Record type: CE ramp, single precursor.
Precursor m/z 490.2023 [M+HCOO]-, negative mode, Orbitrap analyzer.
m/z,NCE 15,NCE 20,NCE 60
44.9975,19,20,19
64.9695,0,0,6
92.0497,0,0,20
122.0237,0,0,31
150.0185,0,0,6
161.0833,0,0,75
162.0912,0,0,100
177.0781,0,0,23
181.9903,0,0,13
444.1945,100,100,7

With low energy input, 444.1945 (C23H30N3O4S-) is the prominent product ion; with high energy input, 162.0912 (C10H12NO-) is.
Which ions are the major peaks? 444.1945 C23H30N3O4S-; 181.9903 C7H4NO3S-; 162.0912 C10H12NO-; 92.0497 C6H6N-
What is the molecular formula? C23H31N3O4S
Structure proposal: O=S(=O)(NCCCN1CCOC(c2ccccc2)C1)c1ccc(NC(=O)C(C)C)cc1
